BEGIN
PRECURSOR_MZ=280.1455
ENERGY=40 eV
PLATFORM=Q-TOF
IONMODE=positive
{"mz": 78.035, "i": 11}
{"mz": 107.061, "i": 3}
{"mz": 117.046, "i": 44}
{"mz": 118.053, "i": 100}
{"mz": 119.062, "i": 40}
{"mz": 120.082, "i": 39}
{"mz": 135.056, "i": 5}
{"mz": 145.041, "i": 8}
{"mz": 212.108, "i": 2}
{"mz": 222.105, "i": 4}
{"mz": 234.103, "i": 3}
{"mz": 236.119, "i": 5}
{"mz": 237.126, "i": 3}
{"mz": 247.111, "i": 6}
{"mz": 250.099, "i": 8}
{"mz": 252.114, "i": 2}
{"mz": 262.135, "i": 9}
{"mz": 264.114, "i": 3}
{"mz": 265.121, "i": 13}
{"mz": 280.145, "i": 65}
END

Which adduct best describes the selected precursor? [M+H]+. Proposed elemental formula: C17H17N3O. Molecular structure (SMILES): CCc1ccc(NC(=O)c2ccc3nccn3c2)cc1C.
